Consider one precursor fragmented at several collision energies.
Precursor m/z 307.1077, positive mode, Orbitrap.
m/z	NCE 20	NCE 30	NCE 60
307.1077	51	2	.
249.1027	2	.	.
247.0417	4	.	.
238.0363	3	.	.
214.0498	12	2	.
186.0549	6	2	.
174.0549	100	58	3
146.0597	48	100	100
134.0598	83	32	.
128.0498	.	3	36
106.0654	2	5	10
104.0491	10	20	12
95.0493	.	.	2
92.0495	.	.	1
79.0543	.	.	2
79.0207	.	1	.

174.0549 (C10H8NO2+) dominates at low energy and 146.0597 (C9H8NO+) at high energy.
Adduct: [M+H]+
Fragments: 214.0498 C12H8NO3+, 174.0549 C10H8NO2+, 146.0597 C9H8NO+, 134.0598 C8H8NO+, 128.0498 C9H6N+, 106.0654 C7H8N+, 104.0491 C7H6N+
Formula: C18H14N2O3
Smiles: O=C(COC(=O)c1ccc2ccccc2n1)Nc1ccccc1
